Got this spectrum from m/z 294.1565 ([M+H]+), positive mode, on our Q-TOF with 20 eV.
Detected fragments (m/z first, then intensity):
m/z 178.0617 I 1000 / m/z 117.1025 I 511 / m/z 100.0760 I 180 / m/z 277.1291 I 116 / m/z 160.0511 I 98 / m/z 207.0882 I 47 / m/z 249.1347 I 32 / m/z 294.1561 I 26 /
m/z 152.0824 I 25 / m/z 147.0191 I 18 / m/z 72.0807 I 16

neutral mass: 293.1488
precursor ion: C13H20N5O3+
fragments: 277.1291 C13H17N4O3+, 178.0617 C8H8N3O2+, 160.0511 C8H6N3O+, 117.1025 C5H13N2O+, 100.0760 C5H10NO+
neutral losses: H3N (ammonia) to 277.1291
formula: C13H19N5O3
rdbe: 7
groups: amide; urea; pyridine
smiles: O=C(N)C(C)(C)CNC(=O)Nc1cccc(C(=O)NC)n1
